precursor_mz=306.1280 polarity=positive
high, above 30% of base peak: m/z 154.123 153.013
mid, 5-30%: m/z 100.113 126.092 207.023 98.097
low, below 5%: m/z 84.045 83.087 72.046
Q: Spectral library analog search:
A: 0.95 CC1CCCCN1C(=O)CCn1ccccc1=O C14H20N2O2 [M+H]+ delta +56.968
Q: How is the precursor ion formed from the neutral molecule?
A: [M+H]+
Q: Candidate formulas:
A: C7H21ClFN7OS (+2.1 ppm), C15H19N3O2S (+3.0 ppm), C8H19F3N5O2P (-7.0 ppm), C11H23Cl2F2N3 (-9.8 ppm); 41 CHNOPSFCl formulas within 10 ppm
Q: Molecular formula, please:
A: C15H19N3O2S
Q: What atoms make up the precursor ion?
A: C15H20N3O2S+
Q: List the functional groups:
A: amide, piperidine, thiophene, pyrimidine
Q: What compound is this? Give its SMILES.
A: N1(C(=O)CCn2cnc3sccc3c2=O)CCCCC1C
Q: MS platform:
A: Bruker timsTOF Pro 2
Q: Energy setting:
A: 40 eV
Q: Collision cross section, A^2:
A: 171.8
